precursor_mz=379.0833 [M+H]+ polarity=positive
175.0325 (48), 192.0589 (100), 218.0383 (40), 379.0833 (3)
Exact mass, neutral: 378.0762. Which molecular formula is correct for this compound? C17H13F3N4OS. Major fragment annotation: 218.0383 C10H8N3OS+; 192.0589 C9H10N3S+; 175.0325 C9H7N2S+. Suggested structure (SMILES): c1(-c2nccnc2CNC(=O)Nc2ccc(C(F)(F)F)cc2)ccsc1. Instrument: Orbitrap ID-X. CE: NCE 20.
